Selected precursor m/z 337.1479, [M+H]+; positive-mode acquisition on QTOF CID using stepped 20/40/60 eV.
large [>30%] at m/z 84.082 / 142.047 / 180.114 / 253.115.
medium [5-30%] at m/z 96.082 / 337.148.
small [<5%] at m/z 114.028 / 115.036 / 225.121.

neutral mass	336.1398
precursor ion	C16H19F2N4O2+
diagnostic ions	84.082 = tetrahydropyridinium (piperidine type)
formula	C16H18F2N4O2
name	N-(3,5-difluorophenyl)-1-[(3-methyl-1,2,4-oxadiazol-5-yl)methyl]piperidine-2-carboxamide
smiles	Cc1noc(CN2CCCCC2C(=O)Nc2cc(F)cc(F)c2)n1
